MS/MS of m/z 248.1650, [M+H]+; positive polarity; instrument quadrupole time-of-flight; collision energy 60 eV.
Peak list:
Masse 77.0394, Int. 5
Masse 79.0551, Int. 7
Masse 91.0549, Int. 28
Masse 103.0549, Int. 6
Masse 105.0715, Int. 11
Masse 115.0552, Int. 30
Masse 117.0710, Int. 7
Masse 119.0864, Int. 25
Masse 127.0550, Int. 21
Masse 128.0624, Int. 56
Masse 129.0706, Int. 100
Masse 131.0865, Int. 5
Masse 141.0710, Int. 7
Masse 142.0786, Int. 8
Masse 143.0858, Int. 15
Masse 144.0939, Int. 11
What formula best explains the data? C15H21NO2. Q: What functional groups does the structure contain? carboxylic acid, tertiary amine, benzene ring, pyrrolidine. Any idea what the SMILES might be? Cc1ccc(C2CCCN2CCC(=O)O)cc1C.
